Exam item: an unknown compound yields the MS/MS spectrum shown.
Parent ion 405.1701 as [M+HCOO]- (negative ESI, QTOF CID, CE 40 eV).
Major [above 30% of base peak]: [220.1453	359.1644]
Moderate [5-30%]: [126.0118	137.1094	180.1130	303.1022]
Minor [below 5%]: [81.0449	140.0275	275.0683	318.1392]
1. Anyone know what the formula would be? C19H25ClN4O
2. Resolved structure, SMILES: Cc1nn(C(C)(C)C)cc1C(=O)NC1CCN(c2ccc(Cl)cc2)C1
